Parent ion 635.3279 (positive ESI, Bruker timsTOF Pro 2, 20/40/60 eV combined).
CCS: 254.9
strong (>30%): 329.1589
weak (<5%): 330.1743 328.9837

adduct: [2M+Na]+
formula: C15H22N4O3
precursor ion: C30H44N8NaO6+
